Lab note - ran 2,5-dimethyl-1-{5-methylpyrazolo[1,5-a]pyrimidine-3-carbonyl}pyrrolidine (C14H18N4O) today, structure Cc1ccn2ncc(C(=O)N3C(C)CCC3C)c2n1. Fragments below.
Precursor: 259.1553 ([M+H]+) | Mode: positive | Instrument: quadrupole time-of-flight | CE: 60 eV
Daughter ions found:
160.051 999 C8H6N3O+
132.056 598 C7H6N3+
130.040 43 C7H4N3+
117.032 68
105.045 686
93.045 96
91.029 29
78.034 273 C5H4N+
